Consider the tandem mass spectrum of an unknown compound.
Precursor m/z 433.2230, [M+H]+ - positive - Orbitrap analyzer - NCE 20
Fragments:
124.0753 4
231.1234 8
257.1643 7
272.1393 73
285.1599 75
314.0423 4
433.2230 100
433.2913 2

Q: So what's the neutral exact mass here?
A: 432.2161
Q: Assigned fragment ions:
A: 272.1393 C15H18N3O2+; 257.1643 C16H21N2O+; 124.0753 C7H10NO+
Q: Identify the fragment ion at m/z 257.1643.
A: C16H21N2O+
Q: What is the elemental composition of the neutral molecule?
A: C25H28N4O3
Q: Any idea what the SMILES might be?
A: COc1ccc(-c2noc(C3CCN(CC(=O)Nc4ccc5c(c4)CCC5)CC3)n2)cc1
